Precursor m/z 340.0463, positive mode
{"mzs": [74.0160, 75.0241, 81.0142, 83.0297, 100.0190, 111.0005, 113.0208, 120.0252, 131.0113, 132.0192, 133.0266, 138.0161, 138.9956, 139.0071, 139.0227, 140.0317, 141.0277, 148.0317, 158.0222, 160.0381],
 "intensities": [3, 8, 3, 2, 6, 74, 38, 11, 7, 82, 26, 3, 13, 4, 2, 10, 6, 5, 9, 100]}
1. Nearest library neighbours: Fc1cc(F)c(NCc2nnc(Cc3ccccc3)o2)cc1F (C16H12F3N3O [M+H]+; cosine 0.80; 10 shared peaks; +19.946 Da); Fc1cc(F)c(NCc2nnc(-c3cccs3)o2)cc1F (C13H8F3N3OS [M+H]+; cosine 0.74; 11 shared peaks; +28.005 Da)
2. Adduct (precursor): [M+H]+
3. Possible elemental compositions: C15H9ClF3N3O (+1.2 ppm), C13H8F3N5OS (-3.4 ppm), C13H11FN3O5P (-8.9 ppm); 104 CHNOPSFCl formulas within 10 ppm
4. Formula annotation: C15H9ClF3N3O
5. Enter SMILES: Fc1ccc(NCc2noc(-c3cccc(Cl)c3)n2)c(F)c1F
6. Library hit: N-{[5-(3-chlorophenyl)-1,2,4-oxadiazol-3-yl]methyl}-2,3,4-trifluoroaniline
7. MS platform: Bruker timsTOF Pro 2
8. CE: 60 eV
9. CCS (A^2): 175.3
